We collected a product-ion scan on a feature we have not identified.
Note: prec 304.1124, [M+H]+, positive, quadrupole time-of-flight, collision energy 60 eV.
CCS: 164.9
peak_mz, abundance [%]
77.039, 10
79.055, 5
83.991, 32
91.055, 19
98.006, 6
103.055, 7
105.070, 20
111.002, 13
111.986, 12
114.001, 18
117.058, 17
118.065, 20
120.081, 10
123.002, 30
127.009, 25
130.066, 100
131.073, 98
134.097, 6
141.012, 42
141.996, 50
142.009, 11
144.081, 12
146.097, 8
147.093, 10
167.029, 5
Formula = C15H17N3O2S
Smiles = CN1CCN(C(=O)c2csc(CO)n2)Cc2ccccc21
Name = [4-(1-methyl-2,3,4,5-tetrahydro-1H-1,4-benzodiazepine-4-carbonyl)-1,3-thiazol-2-yl]methanol
